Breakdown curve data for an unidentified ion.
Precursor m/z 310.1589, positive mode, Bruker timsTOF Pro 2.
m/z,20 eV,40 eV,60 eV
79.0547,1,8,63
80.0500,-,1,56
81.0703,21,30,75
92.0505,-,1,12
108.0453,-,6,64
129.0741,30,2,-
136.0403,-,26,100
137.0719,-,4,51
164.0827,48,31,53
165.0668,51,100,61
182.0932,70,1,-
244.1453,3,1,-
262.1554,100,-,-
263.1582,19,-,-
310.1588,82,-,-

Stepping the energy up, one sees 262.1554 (C14H20N3O2+) lose its lead to 136.0403 (C7H6NO2+).
1. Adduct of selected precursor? [M+H]+
2. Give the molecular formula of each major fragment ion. 262.1554 C14H20N3O2+, 182.0932 C8H12N3O2+, 165.0668 C8H9N2O2+, 164.0827 C8H10N3O+, 137.0719 C7H9N2O+, 136.0403 C7H6NO2+, 129.0741 C7H13S+, 108.0453 C6H6NO+
3. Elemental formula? C15H23N3O2S
4. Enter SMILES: CSC1CCCC(NC(=O)c2c(C)c(C)nn(C)c2=O)C1
